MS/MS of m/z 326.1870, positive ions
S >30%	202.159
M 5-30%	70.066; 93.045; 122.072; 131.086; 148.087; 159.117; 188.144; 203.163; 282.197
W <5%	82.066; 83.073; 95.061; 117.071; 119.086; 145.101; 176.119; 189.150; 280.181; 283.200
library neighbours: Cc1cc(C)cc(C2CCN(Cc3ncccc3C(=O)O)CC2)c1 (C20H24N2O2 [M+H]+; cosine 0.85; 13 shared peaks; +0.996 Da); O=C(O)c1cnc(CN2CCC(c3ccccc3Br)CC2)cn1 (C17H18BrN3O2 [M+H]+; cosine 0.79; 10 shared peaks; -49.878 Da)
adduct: [M+H]+
candidate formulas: C12H23N9S (0.0 ppm), C19H23N3O2 (+2.1 ppm), C9H21F2N9O2 (+3.4 ppm), C11H27N5O4S (+4.1 ppm); 27 CHNOPSFCl formulas within 10 ppm
formula: C19H23N3O2
fragments: 282.197 C18H24N3+, 202.159 C14H20N+, 131.086 C10H11+, 122.072 C6H8N3+, 70.066 C4H8N+
neutral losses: CO2 (carbon dioxide) to 282.197
rdbe: 10
smiles: CCc1ccc(C2CCN(Cc3cnc(C(=O)O)cn3)CC2)cc1
instrument: Bruker timsTOF Pro 2
collision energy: 40 eV
ccs: 190.8
